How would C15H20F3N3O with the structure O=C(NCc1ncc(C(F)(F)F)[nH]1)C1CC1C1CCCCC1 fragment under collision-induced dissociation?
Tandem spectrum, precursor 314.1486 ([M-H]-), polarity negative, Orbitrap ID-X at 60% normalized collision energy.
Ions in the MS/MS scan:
41.998 100 CNO-
135.017 11 C4H2F3N2-
166.123 43 C10H16NO-
